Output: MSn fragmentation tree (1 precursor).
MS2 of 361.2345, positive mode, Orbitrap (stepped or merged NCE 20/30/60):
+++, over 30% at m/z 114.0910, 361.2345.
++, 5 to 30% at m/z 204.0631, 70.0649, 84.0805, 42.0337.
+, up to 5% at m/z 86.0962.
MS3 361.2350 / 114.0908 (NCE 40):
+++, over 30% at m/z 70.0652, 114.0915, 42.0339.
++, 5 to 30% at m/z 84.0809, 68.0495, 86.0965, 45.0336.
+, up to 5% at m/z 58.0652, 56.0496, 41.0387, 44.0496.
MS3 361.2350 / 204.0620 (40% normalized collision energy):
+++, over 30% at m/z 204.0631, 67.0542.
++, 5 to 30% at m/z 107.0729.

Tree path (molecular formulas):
C18H29N6O2+, minus C12H17N5O gives C6H12NO+
Question: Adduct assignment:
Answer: [M+H]+
Question: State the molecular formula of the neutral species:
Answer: C18H28N6O2
Question: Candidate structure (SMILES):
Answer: Cn1cc(C(=O)Nc2cnn(CCN3CCOCC3)c2)c(C(C)(C)C)n1
